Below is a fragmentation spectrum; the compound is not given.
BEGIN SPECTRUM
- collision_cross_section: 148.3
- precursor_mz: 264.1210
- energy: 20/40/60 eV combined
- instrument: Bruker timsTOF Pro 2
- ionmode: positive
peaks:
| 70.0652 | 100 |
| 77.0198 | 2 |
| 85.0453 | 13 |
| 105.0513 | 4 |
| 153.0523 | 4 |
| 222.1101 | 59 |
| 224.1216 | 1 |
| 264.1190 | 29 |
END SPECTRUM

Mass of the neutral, [M+H-H2O]+ basis: 264.1210 + 17.0033 = 281.1243 Da
16 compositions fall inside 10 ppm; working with C12H18F3NO3 (+1.5 ppm; RDBE 3).
Explained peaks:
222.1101 C10H15F3NO+, loss of C2H2O
153.0523 C6H8F3O+, loss of C6H9NO
105.0513 C5H7F2+, loss of C7H10FNO2
85.0453 C5H6F+, loss of C7H11F2NO2
70.0652 C4H8N+, loss of C8H9F3O2; pyrrolinium (proline/pyrrolidine immonium)
Result: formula C12H18F3NO3, SMILES CC(C)(CC(=O)N1CCCC1CC(=O)O)C(F)(F)F
Configuration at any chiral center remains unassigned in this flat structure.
